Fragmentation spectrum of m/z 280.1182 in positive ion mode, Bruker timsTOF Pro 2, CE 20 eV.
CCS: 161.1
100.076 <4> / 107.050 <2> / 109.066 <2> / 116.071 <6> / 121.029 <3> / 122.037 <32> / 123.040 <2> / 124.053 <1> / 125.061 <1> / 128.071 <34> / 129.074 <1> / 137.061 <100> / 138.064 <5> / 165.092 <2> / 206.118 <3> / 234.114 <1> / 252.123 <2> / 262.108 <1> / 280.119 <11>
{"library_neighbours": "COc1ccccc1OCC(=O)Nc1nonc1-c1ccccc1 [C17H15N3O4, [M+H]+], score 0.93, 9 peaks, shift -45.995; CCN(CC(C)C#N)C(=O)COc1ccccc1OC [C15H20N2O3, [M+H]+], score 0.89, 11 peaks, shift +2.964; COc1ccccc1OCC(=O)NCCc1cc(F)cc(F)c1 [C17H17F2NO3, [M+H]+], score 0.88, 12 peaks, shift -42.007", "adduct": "[M+H]+", "candidate_formulas": "C10H13F4N5 (+0.8 ppm), C14H17NO5 (+0.9 ppm), C12H19F2NO2S (+1.7 ppm), C7H15ClFN9 (-4.9 ppm), C18H17NS (+9.9 ppm); 18 CHNOPSFCl formulas within 10 ppm", "formula": "C14H17NO5", "fragments": "137.061 C8H9O2+, 128.071 C6H10NO2+, 122.037 C7H6O2+, 116.071 C5H10NO2+, 100.076 C5H10NO+", "smiles": "COc1ccccc1OCC(=O)N(CC(=O)O)C1CC1", "name": "2-[N-cyclopropyl-2-(2-methoxyphenoxy)acetamido]acetic acid"}
